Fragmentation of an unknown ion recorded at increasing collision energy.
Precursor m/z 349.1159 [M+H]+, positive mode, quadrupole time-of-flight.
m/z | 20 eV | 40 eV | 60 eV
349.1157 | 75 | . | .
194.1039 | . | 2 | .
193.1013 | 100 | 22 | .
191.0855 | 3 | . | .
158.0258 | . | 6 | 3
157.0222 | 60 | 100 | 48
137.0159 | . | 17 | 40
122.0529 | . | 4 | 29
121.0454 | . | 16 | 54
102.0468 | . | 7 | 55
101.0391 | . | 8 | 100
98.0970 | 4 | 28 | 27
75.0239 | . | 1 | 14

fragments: 157.0222 C8H7ClF+, 122.0529 C8H7F+, 121.0454 C8H6F+, 102.0468 C8H6+, 101.0391 C8H5+, 98.0970 C6H12N+
formula: C15H22ClFN2O2S
smiles: CC(c1ccc(F)c(Cl)c1)N1CCC(CNS(C)(=O)=O)CC1
